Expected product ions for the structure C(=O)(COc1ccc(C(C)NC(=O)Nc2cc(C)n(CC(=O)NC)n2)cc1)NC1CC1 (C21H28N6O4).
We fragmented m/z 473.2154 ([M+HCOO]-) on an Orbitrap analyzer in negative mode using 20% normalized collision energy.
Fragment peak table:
{"mass": [41.9982, 44.9979, 167.0937, 193.0734, 259.1086, 427.2108],
 "i": [56, 40, 100, 8, 15, 20]}
